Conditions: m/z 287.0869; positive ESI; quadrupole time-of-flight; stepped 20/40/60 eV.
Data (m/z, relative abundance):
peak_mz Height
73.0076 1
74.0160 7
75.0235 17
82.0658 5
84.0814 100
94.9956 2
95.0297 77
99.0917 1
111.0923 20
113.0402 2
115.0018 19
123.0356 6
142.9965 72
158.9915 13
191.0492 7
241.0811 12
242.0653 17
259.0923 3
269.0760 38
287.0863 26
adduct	[M+H]+
formula	C12H15FN2O3S
smiles	O=C1NCCCCC1NS(=O)(=O)c1ccc(F)cc1
